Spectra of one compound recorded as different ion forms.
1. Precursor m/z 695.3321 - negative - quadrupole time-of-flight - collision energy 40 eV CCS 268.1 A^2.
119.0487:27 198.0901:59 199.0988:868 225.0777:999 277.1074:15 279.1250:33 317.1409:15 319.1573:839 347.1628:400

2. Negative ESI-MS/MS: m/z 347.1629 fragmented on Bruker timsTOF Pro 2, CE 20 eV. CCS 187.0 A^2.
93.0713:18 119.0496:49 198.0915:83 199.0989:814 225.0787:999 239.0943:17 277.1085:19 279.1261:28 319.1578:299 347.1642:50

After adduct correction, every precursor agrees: 348.1697 from 695.3321 as [2M-H]-; 348.1702 from 347.1629 as [M-H]-.
- Best-fit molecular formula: C19H20N6O
- Top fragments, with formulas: from the [2M-H]- precursor, 347.1628 C19H19N6O-, 319.1573 C19H19N4O-, 279.1250 C16H15N4O-, 225.0777 C12H9N4O-, 199.0988 C11H11N4-
- Which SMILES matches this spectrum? c1c(NC(=O)CCC2(CCC#C)N=N2)cccc1-c1nc(C2CC2)n[nH]1
